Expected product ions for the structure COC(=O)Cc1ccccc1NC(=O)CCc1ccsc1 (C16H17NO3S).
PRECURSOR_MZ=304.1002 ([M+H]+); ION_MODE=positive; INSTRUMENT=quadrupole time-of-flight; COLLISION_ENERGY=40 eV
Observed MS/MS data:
large [30-100%]: 97.012, 106.066, 111.027, 134.061. medium [5-30%]: 133.053, 139.022, 148.076. small [0-5%]: 77.039, 166.087.
